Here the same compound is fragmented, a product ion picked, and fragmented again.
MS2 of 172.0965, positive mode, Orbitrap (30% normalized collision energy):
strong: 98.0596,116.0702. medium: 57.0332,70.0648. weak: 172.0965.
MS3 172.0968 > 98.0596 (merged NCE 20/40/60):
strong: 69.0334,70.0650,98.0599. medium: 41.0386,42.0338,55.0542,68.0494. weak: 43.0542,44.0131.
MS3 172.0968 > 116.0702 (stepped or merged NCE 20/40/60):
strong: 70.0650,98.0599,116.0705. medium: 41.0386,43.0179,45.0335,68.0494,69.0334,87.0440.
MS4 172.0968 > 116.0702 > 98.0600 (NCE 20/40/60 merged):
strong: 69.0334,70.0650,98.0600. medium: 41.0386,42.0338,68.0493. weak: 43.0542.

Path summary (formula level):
C8H14NO3+ -(C3H6O2)-> C5H8NO+
C8H14NO3+ -(C3H4O)-> C5H10NO2+ -(H2O)-> C5H8NO+
Question: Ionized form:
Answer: [M+H]+
Question: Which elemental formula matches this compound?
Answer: C8H13NO3
Question: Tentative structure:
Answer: CCC(=O)N1CCC(C(=O)O)C1
